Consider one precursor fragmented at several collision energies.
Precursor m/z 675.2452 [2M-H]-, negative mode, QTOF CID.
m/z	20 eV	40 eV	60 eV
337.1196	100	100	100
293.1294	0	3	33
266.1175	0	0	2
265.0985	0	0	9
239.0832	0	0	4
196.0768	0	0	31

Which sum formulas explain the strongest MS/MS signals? 337.1196 C19H17N2O4-, 293.1294 C18H17N2O2-, 196.0768 C13H10NO-
Chemical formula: C19H18N2O4
Structure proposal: O=C(NC1CC(C(=O)O)C1)c1cncc(-c2ccc3c(c2)CCO3)c1
Identified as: (1s,3s)-3-[5-(2,3-dihydro-1-benzofuran-5-yl)pyridine-3-amido]cyclobutane-1-carboxylic acid
